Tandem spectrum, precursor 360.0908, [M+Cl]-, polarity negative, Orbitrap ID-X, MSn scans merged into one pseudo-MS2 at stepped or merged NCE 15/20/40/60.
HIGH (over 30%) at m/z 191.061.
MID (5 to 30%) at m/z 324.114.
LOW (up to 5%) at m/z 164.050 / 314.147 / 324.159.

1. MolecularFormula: C21H15N3O
2. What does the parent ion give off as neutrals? ClH (hydrogen chloride) to 324.114
3. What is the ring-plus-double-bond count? 16
4. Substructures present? amide; nitrile; benzene ring; pyridine
5. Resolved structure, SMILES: c1(C#N)cc(C(=O)Nc2ccccc2C)n2ccc3ccccc3c12
